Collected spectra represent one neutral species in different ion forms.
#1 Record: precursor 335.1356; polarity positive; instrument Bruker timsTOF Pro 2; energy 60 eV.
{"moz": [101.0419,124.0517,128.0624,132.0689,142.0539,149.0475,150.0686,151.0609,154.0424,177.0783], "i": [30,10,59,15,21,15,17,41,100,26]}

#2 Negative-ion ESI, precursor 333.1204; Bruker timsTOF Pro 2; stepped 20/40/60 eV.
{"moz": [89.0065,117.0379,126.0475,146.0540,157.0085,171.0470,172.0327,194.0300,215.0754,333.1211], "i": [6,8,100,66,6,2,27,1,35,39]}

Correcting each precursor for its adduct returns 334.1283 from 335.1356 as [M+H]+, 334.1277 from 333.1204 as [M-H]-.
FORMULA	C13H20F2N4O2S
FRAGMENTS	from the [M+H]+ precursor, 151.0609 C6H7N4O+; 101.0419 C5H9S+
SMILES	C(=O)(NCCOC1CCSCC1)Nc1cn(C)nc1C(F)F
